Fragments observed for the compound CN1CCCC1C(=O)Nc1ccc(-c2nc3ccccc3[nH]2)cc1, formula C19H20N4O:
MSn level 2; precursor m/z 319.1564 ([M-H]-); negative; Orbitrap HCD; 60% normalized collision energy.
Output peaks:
strong (>30%): 207.0797
medium (5-30%): 208.0876 218.0719 234.0670 236.0826
weak (<5%): 180.0688 220.0877 247.0748
